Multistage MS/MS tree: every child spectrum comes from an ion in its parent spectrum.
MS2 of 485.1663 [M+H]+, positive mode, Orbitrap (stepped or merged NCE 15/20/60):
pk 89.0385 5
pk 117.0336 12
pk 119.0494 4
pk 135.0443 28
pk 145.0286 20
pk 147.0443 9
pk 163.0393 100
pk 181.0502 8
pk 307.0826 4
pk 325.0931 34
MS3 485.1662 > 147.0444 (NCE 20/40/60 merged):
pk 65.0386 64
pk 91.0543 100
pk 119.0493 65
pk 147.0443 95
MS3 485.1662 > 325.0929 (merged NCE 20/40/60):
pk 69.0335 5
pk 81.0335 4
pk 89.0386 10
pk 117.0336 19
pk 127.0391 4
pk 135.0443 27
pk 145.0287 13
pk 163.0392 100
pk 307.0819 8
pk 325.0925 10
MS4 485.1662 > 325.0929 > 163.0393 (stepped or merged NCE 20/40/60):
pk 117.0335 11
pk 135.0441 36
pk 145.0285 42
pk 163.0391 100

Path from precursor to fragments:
C22H29O12+ -(C13H22O10)-> C9H7O2+
C22H29O12+ -(C7H12O4)-> C15H17O8+ -(C6H10O5)-> C9H7O3+
1. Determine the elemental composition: C22H28O12
2. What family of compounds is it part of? Phenylpropanoids and polyketides > Cinnamic acids and derivatives > Hydroxycinnamic acids and derivatives
3. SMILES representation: CC(COC1OC(COC(=O)C=Cc2ccc(O)c(O)c2)C(O)C(O)C1O)C1(O)COC(=O)C1
